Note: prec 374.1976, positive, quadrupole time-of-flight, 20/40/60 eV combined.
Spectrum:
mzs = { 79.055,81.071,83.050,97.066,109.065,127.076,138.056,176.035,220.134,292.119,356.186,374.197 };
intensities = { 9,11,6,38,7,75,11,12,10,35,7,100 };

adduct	[M+H]+
formula	C21H27NO5
smiles	O=C(C1OCC2COCCC21)N(c1ccc2c(c1)OCO2)C1CCCCC1
